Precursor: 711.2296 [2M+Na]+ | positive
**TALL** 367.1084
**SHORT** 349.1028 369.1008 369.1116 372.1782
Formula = C18H20N2O3S
Fragments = 367.1084 C18H20N2NaO3S+
Rdbe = 10
Instrument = Bruker timsTOF Pro 2
Collision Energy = 60 eV
Ccs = 252.4
